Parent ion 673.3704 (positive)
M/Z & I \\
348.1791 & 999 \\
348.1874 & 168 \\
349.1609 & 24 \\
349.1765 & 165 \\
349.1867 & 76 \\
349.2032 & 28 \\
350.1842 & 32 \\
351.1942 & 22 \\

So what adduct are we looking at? [2M+Na]+
Proposed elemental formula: C18H23N5O
double_bond_equivalents: 10
MS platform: Bruker timsTOF Pro 2
Which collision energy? 20 eV
Collision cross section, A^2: 247.9
